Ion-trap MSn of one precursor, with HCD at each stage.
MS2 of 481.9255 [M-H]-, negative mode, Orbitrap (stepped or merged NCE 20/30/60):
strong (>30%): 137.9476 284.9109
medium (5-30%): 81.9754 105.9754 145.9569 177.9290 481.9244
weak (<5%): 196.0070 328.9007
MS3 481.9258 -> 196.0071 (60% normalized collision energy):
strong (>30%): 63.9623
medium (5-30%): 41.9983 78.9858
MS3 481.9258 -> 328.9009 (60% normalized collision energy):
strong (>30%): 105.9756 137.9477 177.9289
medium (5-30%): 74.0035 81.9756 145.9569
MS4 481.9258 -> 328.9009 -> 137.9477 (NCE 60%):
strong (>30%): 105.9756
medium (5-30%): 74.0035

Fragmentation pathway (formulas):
C18H10Cl2N3O3S3- -(C10H4Cl2N2S2)-> C8H6NO3S-
formula: C18H11Cl2N3O3S3
smiles: CS(=O)(=O)c1ccc(NC(=O)c2cc(C#N)c(Sc3c(Cl)cncc3Cl)s2)cc1
